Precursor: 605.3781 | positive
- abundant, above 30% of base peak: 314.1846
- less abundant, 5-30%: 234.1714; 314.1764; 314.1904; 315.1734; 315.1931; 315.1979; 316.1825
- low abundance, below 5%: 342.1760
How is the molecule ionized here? [2M+Na]+
What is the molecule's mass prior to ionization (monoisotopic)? 291.1947
Neutral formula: C16H25N3O2
Instrument: Bruker timsTOF Pro 2
Energy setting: stepped 20/40/60 eV
